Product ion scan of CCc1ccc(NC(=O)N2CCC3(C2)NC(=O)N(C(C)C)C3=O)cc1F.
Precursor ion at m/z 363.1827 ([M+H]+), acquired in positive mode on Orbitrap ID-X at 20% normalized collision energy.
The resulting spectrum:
≤ 5 %: 182.056 166.066. 5–30 %: 363.182 224.103 196.072 139.050. > 30 %: 198.123.
